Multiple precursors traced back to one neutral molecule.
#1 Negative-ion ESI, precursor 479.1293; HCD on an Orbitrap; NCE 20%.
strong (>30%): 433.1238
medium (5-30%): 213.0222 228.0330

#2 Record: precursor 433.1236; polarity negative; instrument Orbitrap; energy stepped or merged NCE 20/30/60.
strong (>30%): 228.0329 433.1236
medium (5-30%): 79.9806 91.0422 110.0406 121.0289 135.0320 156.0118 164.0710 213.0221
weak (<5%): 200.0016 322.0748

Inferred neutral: 434.1311 from 479.1293 as [M+HCOO]-, 434.1309 from 433.1236 as [M-H]-
Which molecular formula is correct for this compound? C21H23FN2O5S. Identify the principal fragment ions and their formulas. from the [M+HCOO]- precursor, 433.1238 C21H22FN2O5S-, 228.0330 C9H10NO4S-, 213.0222 C9H9O4S-. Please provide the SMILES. CCOC(=O)c1cccc(S(=O)(=O)N2CCC(C(=O)Nc3ccc(F)cc3)CC2)c1.
